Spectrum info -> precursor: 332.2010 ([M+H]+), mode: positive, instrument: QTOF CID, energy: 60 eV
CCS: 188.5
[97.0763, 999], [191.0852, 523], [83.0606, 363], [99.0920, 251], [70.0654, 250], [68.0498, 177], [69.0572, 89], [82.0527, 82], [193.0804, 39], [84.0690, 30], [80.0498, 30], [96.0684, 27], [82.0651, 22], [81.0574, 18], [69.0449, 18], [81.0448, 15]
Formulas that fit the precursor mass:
C13H23F2N7O (+1.5 ppm), C15H29N3O3S (+2.3 ppm), C13H26FN7S (-5.2 ppm), C15H29F4NS (-5.9 ppm), C10H27F2N7OS (-8.6 ppm); 22 CHNOPSFCl formulas within 10 ppm
Assigned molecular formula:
C15H29N3O3S
Deduced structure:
O=C(CN1CCN(S(=O)(=O)CC)CC1)NC1CCCCCC1
Identify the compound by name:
N-cycloheptyl-2-[4-(ethanesulfonyl)piperazin-1-yl]acetamide
